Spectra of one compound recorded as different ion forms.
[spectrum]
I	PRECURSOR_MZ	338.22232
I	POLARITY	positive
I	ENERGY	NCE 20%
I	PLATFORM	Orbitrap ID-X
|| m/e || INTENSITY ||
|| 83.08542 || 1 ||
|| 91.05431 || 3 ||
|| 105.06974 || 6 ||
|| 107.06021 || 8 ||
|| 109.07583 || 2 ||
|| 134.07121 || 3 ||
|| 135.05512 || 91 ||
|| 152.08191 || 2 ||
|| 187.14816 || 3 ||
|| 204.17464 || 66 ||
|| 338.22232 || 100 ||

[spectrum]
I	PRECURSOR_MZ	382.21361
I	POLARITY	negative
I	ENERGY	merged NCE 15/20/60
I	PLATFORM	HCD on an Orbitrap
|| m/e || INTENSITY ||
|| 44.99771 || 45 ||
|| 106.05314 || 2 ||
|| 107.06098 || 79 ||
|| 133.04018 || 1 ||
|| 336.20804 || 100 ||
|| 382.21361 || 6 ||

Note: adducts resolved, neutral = 337.2150 from 338.22232 as [M+H]+; 337.2154 from 382.21361 as [M+HCOO]-.
FORMULA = C21H27N3O
FRAGMENTS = from the [M+H]+ precursor, 204.17464 C14H22N+, 135.05512 C7H7N2O+, 107.06021 C6H7N2+, 105.06974 C8H9+
SMILES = O=C(NCC1(Cc2ccccc2)CCCCC1)C1CC1c1c[nH]cn1
